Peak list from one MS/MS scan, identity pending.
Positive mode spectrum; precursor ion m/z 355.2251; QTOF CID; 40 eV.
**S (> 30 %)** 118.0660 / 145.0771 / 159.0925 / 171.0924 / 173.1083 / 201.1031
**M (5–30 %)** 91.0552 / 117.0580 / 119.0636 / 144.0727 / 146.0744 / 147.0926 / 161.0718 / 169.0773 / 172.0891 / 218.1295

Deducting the [M+H]+ adduct from the precursor gives 355.2251 - 1.0073 = 354.2178 Da.
10 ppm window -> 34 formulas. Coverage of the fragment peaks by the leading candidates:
C16H27FN6O2 -0.4 ppm, 72%
C17H31N4O2P -1.8 ppm, 72%
C19H26N6O +2.9 ppm, 91%
C16H30N6OS -6.7 ppm, 72%
Fragments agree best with C19H26N6O, which has 10 rings plus double bonds and a +2.9 ppm error.
The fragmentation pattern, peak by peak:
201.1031 C12H13N2O+, loss of C7H14N4
173.1083 C11H13N2+, loss of C8H14N4O
159.0925 C10H11N2+, loss of C9H16N4O
145.0771 C9H9N2+, loss of C10H18N4O
118.0660 C8H8N+, loss of C11H19N5O
Answer: C19H26N6O, CC(C)(C)n1cc(CNC2CC(=O)N(C3CC3)C2c2cccnc2)nn1
Stereochemistry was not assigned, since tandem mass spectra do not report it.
